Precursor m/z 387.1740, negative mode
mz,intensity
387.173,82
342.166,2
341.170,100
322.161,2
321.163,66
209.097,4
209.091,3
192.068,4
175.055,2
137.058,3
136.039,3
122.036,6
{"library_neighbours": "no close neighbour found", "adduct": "[M+HCOO]-", "formula": "C17H24F2N2O3", "neutral_losses": "CH2O2 (formic acid from the adduct) to 341.170", "rdbe": "6", "smiles": "COc1ccc(CNC(=O)NCC2CCC(F)(F)CC2)cc1OC", "instrument": "Bruker timsTOF Pro 2", "collision_energy": "20/40/60 eV combined", "ccs": "193.7"}
